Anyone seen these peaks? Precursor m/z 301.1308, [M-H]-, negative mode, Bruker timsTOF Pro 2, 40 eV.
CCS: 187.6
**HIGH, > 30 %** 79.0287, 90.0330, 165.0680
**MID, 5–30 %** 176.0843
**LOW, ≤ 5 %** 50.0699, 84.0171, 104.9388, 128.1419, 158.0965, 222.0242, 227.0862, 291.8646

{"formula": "C15H18N4O3", "smiles": "Cn1ncc(C(=O)N2CCC(C(=O)O)CC2)c1-n1cccc1"}
